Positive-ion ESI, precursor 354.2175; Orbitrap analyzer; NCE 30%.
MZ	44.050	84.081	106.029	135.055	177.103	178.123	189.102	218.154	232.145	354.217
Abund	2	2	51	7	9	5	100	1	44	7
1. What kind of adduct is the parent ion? [M+H]+
2. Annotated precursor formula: C21H28N3O2+
3. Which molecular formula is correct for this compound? C21H27N3O2
4. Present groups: amide, secondary amine, benzene ring, pyridine, piperidine
5. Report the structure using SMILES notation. Cc1ccc(C)c(OCCNC2CCN(C(=O)c3ccncc3)CC2)c1
